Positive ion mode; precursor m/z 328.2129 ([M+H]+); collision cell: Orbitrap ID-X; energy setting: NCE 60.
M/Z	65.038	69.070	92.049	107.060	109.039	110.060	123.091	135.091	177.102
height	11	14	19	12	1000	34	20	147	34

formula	C18H25N5O
smiles	Cc1c(C(=O)NCc2ncccc2N(C)C)cnn1C1CCCC1
